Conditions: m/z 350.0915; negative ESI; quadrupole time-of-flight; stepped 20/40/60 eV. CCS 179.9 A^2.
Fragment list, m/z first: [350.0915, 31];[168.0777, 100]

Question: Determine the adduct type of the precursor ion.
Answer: [M-H]-
Question: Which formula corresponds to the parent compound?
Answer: C16H18ClN3O4
Question: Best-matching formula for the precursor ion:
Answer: C16H17ClN3O4-
Question: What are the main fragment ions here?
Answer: 168.0777 C7H10N3O2-
Question: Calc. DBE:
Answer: 9
Question: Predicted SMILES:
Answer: COc1ccc(Cl)cc1CC(=O)N1CCCC(c2n[nH]c(=O)o2)C1
